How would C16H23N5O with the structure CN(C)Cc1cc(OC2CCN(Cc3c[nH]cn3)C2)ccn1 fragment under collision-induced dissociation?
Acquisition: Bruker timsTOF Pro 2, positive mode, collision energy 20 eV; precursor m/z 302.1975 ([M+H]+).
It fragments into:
mz        rel. int. ion
-----------------------------
70.0654   4         C4H8N+
81.0448   2         C4H5N2+
150.1032  100       C8H12N3+
153.1027  29        C8H13N2O+
222.1613  9         C12H20N3O+
302.1990  10        C16H24N5O+
Ion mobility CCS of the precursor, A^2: 166.1
